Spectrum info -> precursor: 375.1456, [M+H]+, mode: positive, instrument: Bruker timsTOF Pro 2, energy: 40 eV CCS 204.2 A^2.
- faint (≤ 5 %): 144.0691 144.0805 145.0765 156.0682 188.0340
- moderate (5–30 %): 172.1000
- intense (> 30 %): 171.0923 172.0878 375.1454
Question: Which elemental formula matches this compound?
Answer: C21H18N4O3
Question: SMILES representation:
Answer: CC(NC(=O)c1ccc2c(c1)C(=O)N(C)C2=O)c1ccc(-n2ccnc2)cc1
Question: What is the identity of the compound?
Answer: N-{1-[4-(1H-imidazol-1-yl)phenyl]ethyl}-2-methyl-1,3-dioxo-2,3-dihydro-1H-isoindole-5-carboxamide
